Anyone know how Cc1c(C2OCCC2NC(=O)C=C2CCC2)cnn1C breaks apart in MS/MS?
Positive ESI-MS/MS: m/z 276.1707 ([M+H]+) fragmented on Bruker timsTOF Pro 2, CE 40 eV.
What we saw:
strong (>30%): 95.0511 [C6H7O+] 164.1196 [C9H14N3+] 152.1195 [C8H14N3+] 182.1299 [C9H16N3O+]
medium (5-30%): 147.0927 [C9H11N2+] 109.0769 [C6H9N2+] 135.0926 [C8H11N2+] 137.1086 [C8H13N2+] 123.0928 [C7H11N2+] 97.0765 [C5H9N2+] 137.0719 [C7H9N2O+] 121.0767 [C7H9N2+] 149.0962 [C10H13O+] 132.0690 [C8H8N2+]
weak (<5%): 86.0609 [C4H8NO+]
